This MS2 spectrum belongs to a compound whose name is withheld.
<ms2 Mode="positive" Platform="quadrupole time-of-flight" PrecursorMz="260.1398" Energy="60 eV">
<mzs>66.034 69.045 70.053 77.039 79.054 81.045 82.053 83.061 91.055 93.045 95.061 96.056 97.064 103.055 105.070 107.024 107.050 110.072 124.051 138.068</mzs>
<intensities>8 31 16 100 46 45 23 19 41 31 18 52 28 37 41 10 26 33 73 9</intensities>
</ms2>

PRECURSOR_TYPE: [M+H]+
Neutral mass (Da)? 259.1321
Composition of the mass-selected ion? C14H18N3O2+
Assigned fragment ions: 124.051 C5H6N3O+; 105.070 C8H9+; 103.055 C8H7+; 96.056 C4H6N3+; 91.055 C7H7+; 81.045 C4H5N2+; 79.054 C6H7+; 77.039 C6H5+
Substructure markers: 77.039 = phenyl
Which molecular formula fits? C14H17N3O2
Enter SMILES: Cc1cc(C)cc(OCC(=O)Nc2c[nH]nc2C)c1
